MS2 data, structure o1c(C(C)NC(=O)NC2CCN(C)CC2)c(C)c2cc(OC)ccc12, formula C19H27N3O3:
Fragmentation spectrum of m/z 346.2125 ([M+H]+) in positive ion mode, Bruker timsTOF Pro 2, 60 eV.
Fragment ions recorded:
189.0914 83 C12H13O2+
174.0680 61
161.0600 41 C10H9O2+
146.0730 100
131.0493 33 C9H7O+
121.0650 26 C8H9O+
98.0967 69 C6H12N+
91.0544 33
Ion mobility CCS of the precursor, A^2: 186.4
